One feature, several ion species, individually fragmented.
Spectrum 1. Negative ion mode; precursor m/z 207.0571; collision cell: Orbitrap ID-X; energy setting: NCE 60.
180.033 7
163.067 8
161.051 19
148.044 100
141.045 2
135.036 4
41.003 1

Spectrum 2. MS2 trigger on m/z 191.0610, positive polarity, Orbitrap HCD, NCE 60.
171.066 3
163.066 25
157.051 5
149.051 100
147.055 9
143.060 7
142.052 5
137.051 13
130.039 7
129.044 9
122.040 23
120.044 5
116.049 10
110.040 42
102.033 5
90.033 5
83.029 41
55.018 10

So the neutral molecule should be 208.0644 from 207.0571 as [M-H]-; 208.0643 from 191.0610 as [M+H-H2O]+.
{"formula": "C10H9FN2O2", "fragments": "from the [M-H]- precursor, 163.067 C9H8FN2-, 161.051 C9H6FN2-, 148.044 C8H5FN2-, 135.036 C7H4FN2-", "smiles": "O=C(O)CCc1nc2c(F)cccc2[nH]1", "name": "3-(4-fluoro-1H-1,3-benzodiazol-2-yl)propanoic acid"}
